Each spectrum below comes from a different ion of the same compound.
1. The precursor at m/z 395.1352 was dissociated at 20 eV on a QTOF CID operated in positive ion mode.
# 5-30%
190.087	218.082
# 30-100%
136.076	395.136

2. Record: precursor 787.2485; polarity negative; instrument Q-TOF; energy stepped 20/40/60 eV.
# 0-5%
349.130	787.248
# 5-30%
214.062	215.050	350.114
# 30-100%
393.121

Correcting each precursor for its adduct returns 394.1279 from 395.1352 as [M+H]+, 394.1279 from 787.2485 as [2M-H]-.
Formula	C20H18N4O5
Fragments	from the [M+H]+ precursor, 218.082 C12H12NO3+, 190.087 C11H12NO2+, 136.076 C8H10NO+
Name	1-(4-methoxyphenyl)-5-oxo-N-[4-(5-oxo-4,5-dihydro-1,2,4-oxadiazol-3-yl)phenyl]pyrrolidine-3-carboxamide
Smiles	COc1ccc(N2CC(C(=O)Nc3ccc(-c4noc(=O)[nH]4)cc3)CC2=O)cc1
